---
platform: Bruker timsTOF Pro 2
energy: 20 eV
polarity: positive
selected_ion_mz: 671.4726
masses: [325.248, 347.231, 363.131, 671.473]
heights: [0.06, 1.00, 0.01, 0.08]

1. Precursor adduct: [2M+Na]+
2. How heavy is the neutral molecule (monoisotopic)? 324.2413
3. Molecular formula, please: C18H32N2O3
